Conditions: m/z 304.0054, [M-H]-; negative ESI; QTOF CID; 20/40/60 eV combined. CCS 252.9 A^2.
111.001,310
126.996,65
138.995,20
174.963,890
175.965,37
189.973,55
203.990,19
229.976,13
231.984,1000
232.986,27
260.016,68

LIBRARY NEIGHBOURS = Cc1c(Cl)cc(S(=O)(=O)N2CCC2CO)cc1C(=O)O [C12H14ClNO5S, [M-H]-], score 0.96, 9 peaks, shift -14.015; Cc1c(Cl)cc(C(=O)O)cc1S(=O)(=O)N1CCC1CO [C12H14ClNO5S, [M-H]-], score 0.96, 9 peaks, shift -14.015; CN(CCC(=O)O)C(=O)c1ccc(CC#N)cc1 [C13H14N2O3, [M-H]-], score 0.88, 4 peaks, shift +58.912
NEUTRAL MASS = 305.0125
CANDIDATE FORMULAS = C11H12ClNO5S (+0.7 ppm), C11H10Cl2FN3O2 (-2.4 ppm), C7H10F2NO8P (+4.8 ppm); 65 CHNOPSFCl formulas within 10 ppm
FORMULA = C11H12ClNO5S
NEUTRAL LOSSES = CO2 (carbon dioxide) to 260.016
SMILES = O=C(O)c1ccc(S(=O)(=O)N2CCC2CO)cc1Cl
